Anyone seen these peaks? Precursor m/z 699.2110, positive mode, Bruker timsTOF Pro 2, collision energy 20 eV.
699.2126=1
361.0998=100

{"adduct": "[2M+Na]+", "neutral_mass": "338.1103", "formula": "C14H13F3N6O"}
